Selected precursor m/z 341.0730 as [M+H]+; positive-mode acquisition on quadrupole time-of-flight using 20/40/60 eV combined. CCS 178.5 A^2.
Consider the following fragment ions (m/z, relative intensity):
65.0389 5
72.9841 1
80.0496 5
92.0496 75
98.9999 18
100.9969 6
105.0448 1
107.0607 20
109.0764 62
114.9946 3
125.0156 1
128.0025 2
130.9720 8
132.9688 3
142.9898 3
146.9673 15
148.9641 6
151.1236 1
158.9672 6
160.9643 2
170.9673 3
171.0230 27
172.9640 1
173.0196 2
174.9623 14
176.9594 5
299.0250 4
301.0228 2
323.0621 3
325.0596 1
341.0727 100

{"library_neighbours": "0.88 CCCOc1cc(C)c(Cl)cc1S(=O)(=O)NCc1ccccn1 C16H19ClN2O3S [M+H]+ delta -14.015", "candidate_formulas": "C8H16F4N4O2S2 (+1.9 ppm), C15H17ClN2O3S (+2.6 ppm), C13H10F6N2O2 (+3.2 ppm), C9H19ClF2N2O5S (-4.1 ppm), C18H13FN2O2S (-7.2 ppm); 118 CHNOPSFCl formulas within 10 ppm", "formula": "C15H17ClN2O3S", "name": "5-chloro-2-propoxy-N-[(pyridin-2-yl)methyl]benzene-1-sulfonamide", "smiles": "c1(CNS(=O)(=O)c2cc(Cl)ccc2OCCC)ccccn1"}
